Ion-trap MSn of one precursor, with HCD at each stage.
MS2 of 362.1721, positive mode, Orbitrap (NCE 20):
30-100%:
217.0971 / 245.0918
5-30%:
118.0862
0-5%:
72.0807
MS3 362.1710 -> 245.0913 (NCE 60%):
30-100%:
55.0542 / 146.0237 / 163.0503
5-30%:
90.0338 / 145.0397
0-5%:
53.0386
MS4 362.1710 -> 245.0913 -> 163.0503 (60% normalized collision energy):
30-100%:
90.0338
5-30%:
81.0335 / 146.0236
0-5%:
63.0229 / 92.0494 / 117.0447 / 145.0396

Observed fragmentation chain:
C18H24N3O5+ -(C5H11NO2)-> C13H13N2O3+ -(C5H6O)-> C8H7N2O2+
1. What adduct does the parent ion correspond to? [M+H]+
2. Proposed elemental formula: C18H23N3O5
3. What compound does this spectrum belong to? (S)-2-((S)-2-(2,4-dioxo-1,2-dihydroquinazolin-3(4H)-yl)-3-methylbutanamido)-3-methylbutanoic acid
4. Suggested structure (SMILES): CC(C)C(NC(=O)C(C(C)C)n1c(=O)[nH]c2ccccc2c1=O)C(=O)O
